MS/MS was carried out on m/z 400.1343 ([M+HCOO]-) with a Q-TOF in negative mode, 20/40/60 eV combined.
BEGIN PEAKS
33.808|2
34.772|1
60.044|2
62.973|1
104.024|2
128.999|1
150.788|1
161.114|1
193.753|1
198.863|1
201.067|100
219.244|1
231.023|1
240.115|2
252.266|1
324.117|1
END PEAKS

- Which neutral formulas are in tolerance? C14H24F2NO5P (+0.2 ppm), C19H21N3O2S (+1.8 ppm), C21H19F2NO2 (-6.4 ppm); 74 CHNOPSFCl formulas within 10 ppm
- Formula: C19H21N3O2S
- What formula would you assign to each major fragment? 201.067 C11H9N2O2-
- Ring/double-bond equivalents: 11
- Which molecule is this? (3S)-2-[2-(cyclopropylmethyl)-4-methyl-1,3-thiazole-5-carbonyl]-1,2,3,4-tetrahydroisoquinoline-3-carboxamide
- What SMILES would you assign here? C(c1nc(C)c(C(=O)N2Cc3ccccc3CC2C(N)=O)s1)C1CC1
